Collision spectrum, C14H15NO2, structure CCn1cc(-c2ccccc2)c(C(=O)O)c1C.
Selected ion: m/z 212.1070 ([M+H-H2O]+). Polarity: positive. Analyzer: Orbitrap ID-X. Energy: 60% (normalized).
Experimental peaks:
x 128.062; I 1000 / x 115.054; I 551 / x 129.070; I 506 / x 154.065; I 413 / x 182.060; I 307 / x 156.080; I 287 / x 168.081; I 181 / x 145.064; I 126 / x 155.073; I 126 / x 169.052; I 120 / x 183.068; I 115 / x 104.049; I 99 / x 141.070; I 69 / x 167.073; I 69 / x 55.054; I 61 / x 103.054; I 58 / x 166.065; I 57 / x 84.080; I 57
